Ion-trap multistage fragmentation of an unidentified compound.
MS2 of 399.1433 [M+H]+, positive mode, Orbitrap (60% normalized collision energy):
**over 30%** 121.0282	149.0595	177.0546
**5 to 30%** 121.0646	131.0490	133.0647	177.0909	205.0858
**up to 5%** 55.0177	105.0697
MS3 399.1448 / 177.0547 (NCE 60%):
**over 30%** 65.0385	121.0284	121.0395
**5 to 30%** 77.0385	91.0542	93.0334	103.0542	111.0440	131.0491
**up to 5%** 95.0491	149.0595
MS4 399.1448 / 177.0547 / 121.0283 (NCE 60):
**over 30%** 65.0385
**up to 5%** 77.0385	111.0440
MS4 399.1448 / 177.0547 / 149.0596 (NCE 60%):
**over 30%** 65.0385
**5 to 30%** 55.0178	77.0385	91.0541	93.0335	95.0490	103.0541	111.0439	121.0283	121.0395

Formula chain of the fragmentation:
C22H23O7+, minus C12H14O4 gives C10H9O3+, minus C3H4O gives C7H5O2+
C22H23O7+, minus C12H14O4 gives C10H9O3+, minus CO gives C9H9O2+
1. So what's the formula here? C22H22O7
2. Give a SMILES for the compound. CCOc1ccc(C(=O)CCC(=O)OCC(=O)c2ccc3c(c2)OCCO3)cc1
